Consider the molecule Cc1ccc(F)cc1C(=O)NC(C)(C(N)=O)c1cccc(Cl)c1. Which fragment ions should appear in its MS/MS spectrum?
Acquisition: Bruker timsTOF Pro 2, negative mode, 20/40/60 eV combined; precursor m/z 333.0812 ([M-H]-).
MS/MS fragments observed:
mass/charge: 89.0400 109.0463 111.0003 180.0227 290.0755
I: 37 170 24 53 999
assignment: [C7H5-] [C7H6F-] - [C9H7ClNO-] [C16H14ClFNO-]
CCS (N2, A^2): 176.6
